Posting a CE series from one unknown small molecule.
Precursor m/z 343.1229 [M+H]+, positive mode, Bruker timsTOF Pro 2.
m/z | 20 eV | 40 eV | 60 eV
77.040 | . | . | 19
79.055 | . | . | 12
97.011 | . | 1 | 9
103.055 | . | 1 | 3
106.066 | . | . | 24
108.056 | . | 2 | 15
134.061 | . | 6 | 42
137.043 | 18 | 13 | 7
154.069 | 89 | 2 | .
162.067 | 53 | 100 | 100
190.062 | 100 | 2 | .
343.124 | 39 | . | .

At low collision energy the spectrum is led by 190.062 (C9H8N3O2+); at high energy, 162.067 (C8H8N3O+) takes over.
Write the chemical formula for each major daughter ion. 190.062 C9H8N3O2+; 162.067 C8H8N3O+; 154.069 C8H12NS+; 137.043 C8H9S+; 108.056 C5H6N3+
Which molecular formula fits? C17H18N4O2S
Can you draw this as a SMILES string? Cc1[nH]c2ccnn2c(=O)c1CC(=O)N1CCCC1c1ccsc1
